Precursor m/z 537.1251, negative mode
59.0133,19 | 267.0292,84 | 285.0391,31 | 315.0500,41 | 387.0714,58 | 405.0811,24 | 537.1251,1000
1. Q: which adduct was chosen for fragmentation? [M-H]-
2. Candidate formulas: C24H26O14 (+0.2 ppm), C23H33Cl2F5S2 (+0.5 ppm), C18H33ClFN2O9PS (+1.3 ppm), C29H23ClN6OS (-3.5 ppm), C15H24F5N8O4PS (+4.6 ppm); 331 CHNOPSFCl formulas within 5 ppm
3. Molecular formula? C24H26O14
4. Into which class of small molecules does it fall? Organoheterocyclic compounds > Benzopyrans
5. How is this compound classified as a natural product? Shikimates and Phenylpropanoids / Xanthones / Plant xanthones
6. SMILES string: c12c(O)c(C3OC(CO)C(O)C(O)C3OC3OCC(O)(CO)C3O)c(O)cc1oc1ccc(O)cc1c2=O
7. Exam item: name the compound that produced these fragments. Sibiricaxanthone B
8. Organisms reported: Polygala sibirica, Polygala tenuifolia
9. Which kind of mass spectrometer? Orbitrap ID-X
10. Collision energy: 20% (normalized)
